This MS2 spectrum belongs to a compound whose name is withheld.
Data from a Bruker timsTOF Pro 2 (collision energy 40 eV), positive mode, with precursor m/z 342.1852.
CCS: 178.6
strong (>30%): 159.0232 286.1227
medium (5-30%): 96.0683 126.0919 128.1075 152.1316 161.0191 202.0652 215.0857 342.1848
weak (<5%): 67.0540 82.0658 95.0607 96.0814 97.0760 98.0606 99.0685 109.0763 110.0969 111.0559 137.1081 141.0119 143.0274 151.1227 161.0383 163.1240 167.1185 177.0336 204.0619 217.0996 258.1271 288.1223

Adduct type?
[M+H]+
Neutral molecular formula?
C16H27N3O3S
SMILES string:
Cc1nn(CC(C)C)c(C)c1S(=O)(=O)N1CCOCC12CCC2
